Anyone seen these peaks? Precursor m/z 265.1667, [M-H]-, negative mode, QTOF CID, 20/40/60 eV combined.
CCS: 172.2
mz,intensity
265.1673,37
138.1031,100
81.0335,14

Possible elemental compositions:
C13H22N4O2 (-1.1 ppm), C11H27N2O3P (-7.3 ppm), C11H21F3N4 (+8.1 ppm); 9 CHNOPSFCl formulas within 10 ppm
What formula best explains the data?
C13H22N4O2
Product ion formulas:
138.1031 C7H12N3-; 81.0335 C5H5O-
Which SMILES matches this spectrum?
CC(C)Cn1cc(NC(=O)NC2(C)CCOC2)cn1
